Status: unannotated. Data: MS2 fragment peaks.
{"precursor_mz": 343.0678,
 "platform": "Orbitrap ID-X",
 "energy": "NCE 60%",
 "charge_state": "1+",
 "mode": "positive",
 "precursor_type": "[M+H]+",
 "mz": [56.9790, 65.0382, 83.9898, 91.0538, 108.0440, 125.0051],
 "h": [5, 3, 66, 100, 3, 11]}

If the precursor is [M+H]+, then M = 343.0678 - 1.0073 = 342.0605 Da.
The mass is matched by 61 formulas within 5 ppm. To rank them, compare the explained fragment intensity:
C16H14N4OS2 -1.1 ppm, 100%
C10H13F3N4O4S -1.3 ppm, 100%
C13H12F2N4O3S +2.1 ppm, 100%
C18H15ClN2OS +3.4 ppm, 100%
Fragment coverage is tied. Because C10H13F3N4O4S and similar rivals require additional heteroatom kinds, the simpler C16H14N4OS2 is chosen (-1.1 ppm; RDBE 12).
So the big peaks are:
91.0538 C7H7+, loss of C9H8N4OS2; benzyl/tropylium
65.0382 C5H5+, loss of C11H10N4OS2
56.9790 C2HS+, loss of C14H14N4OS
Possible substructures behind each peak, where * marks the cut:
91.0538 *Cc1ccccc1
Final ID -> Cc1occc1-c1nn2c(CSCc3ccccc3)nnc2s1 | C16H14N4OS2
